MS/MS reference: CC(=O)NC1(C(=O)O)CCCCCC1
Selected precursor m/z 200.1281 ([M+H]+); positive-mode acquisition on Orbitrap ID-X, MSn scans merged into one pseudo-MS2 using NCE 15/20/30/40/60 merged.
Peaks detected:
Peak m/z: 43.018 55.054 56.049 60.044 67.054 69.070 93.070 95.085 112.112 141.091 154.123 158.118 182.118 200.129
Relative intensity: 9 5 4 2 18 2 3 36 95 3 100 60 8 15
